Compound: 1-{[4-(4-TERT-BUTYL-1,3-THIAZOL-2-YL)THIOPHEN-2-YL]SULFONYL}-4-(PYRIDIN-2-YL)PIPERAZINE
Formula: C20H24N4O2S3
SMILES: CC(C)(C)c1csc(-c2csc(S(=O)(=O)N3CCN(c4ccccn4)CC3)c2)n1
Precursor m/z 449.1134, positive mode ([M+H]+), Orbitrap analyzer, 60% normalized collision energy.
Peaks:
strong (>30%): 95.060 [C5H7N2+]
medium (5-30%): 107.060 [C6H7N2+] 121.076 [C7H9N2+]
weak (<5%): 94.052 [C5H6N2+] 96.044 108.068 [C6H8N2+] 119.060 [C7H7N2+] 133.076 [C8H9N2+]
